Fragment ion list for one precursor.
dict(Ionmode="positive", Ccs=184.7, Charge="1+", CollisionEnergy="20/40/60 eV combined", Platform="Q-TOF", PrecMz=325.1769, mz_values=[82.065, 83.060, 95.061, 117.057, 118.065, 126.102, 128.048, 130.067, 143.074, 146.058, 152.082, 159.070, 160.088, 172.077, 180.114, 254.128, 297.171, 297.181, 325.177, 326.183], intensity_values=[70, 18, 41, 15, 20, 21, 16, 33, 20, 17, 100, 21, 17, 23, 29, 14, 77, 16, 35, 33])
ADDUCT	[M+H]+
FORMULA	C17H20N6O
SMILES	CCc1ccccc1-n1cc(C(=O)N(C)CCc2c[nH]cn2)nn1
